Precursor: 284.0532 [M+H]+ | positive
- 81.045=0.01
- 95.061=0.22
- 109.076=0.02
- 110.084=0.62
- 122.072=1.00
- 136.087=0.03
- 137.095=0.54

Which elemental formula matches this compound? C11H13N3O2S2. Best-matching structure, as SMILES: CN(C)c1ccc(NS(=O)(=O)c2cccs2)cn1. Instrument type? Bruker timsTOF Pro 2. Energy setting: 40 eV. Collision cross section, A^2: 163.1.
